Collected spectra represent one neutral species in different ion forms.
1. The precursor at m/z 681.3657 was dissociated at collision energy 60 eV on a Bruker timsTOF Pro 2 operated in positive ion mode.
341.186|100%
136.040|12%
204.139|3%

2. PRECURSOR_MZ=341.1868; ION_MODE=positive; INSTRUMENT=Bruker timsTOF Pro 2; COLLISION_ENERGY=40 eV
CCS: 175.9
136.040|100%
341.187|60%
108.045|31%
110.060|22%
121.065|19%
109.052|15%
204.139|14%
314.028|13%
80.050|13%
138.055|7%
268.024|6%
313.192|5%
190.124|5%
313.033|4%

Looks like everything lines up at 340.1792 from 681.3657 as [2M+H]+, 340.1795 from 341.1868 as [M+H]+ neutral.
Elemental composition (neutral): C20H24N2O3. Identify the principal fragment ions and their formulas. from the [2M+H]+ precursor, 341.186 C20H25N2O3+; 136.040 C7H6NO2+. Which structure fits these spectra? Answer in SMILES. COc1ccc(CC2CCN(C(=O)c3ccn(C)c(=O)c3)CC2)cc1. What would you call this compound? 4-{4-[(4-methoxyphenyl)methyl]piperidine-1-carbonyl}-1-methyl-1,2-dihydropyridin-2-one.
